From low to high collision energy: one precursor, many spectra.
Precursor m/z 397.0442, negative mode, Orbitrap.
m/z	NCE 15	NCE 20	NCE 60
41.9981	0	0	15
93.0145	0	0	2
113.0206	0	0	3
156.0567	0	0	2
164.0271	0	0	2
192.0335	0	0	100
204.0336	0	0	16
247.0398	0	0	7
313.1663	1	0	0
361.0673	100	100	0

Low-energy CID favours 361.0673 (C17H12ClF2N4O-), whereas high-energy CID favours 192.0335 (C9H7ClN3-).
Q: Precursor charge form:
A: [M+Cl]-
Q: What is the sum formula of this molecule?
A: C17H13ClF2N4O
Q: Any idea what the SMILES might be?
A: c1(CCNC(=O)c2cc(F)cc(F)c2)nc(-c2ccc(Cl)cc2)n[nH]1
